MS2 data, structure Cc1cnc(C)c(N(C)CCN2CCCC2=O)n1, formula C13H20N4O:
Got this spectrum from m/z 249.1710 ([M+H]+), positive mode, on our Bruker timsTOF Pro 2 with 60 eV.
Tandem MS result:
|Peak m/z|abundance|
|:---|:---|
|67.054|3|
|69.034|57|
|69.070|2|
|80.049|8|
|81.057|2|
|82.065|12|
|84.081|49|
|94.065|9|
|95.059|3|
|107.061|10|
|112.076|100|
|121.077|9|
|148.087|55|
